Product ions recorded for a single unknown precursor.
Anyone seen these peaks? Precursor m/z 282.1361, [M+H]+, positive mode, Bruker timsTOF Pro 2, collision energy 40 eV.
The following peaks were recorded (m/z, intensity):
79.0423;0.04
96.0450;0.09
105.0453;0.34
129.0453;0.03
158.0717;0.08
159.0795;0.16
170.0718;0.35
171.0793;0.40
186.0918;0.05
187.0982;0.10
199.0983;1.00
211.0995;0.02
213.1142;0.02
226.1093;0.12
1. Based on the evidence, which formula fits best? C15H15N5O
2. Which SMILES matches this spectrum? Cc1cc(NCc2cc(C)on2)nc(-c2ccncc2)n1
3. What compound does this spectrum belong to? 6-methyl-N-[(5-methyl-1,2-oxazol-3-yl)methyl]-2-(pyridin-4-yl)pyrimidin-4-amine
